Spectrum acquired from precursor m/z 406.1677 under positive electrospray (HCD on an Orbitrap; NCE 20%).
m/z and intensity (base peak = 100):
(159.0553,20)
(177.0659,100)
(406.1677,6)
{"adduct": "[M+H]+", "formula": "C22H20FN5O2", "smiles": "c1n[nH]c2c(C(=O)N3CCCC(c4nc(-c5cccc(F)c5)no4)C3)cc(C)cc12"}
